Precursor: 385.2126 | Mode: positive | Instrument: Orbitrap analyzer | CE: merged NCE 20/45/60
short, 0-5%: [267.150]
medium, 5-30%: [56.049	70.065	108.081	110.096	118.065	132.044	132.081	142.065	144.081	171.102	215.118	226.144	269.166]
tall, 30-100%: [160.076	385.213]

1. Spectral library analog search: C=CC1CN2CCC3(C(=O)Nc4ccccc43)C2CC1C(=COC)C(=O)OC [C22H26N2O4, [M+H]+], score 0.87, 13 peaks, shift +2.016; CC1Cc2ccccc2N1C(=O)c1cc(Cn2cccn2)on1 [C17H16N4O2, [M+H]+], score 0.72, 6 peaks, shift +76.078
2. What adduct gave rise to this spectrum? [M+H]+
3. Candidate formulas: C22H28N2O4 (+1.1 ppm), C20H30F2N2OS (+1.6 ppm), C18H32F3O3P (+3.1 ppm), C17H28F4N2O3 (+4.5 ppm), C17H37ClN2OS2 (+4.5 ppm); 31 CHNOPSFCl formulas within 5 ppm
4. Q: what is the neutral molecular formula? C22H28N2O4
5. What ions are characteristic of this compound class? 70.065 = pyrrolinium (proline/pyrrolidine immonium)
6. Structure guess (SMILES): N12CCC3(C(=O)Nc4ccccc43)C1CC(C(=COC)C(=O)OC)C(CC)C2
7. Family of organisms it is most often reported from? Rubiaceae
